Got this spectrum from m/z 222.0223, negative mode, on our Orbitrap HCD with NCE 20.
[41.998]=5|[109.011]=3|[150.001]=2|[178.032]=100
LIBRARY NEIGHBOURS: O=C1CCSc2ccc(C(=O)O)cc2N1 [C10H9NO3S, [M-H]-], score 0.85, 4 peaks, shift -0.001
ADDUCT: [M-H]-
FORMULA: C10H9NO3S
SMILES: CC(C(=O)O)n1sc2ccccc2c1=O
